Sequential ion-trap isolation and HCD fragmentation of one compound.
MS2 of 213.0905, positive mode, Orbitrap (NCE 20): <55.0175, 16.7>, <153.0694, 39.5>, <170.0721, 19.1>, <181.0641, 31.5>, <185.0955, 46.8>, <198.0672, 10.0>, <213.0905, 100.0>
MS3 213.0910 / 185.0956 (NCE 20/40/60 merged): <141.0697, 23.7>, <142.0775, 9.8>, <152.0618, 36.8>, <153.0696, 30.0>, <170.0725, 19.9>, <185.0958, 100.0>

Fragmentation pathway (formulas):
C14H13O2+, minus CO gives C13H13O+
Q: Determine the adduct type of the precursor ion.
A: [M+H-H2O]+
Q: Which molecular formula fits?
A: C14H14O3
Q: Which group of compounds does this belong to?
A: Phenylpropanoids and polyketides > Kavalactones
Q: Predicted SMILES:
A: COC1=CC(=O)OC(C=Cc2ccccc2)C1
Q: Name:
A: Kawain
